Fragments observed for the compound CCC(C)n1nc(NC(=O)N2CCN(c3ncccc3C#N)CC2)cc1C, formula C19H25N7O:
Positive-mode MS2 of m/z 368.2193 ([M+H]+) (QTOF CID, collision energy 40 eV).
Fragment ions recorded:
Peak m/z	RelativeIntensity
124.051	100
146.072	32
172.088	4
173.084	4
180.114	24
189.114	7
215.094	3
Ion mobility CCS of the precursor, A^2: 194.7
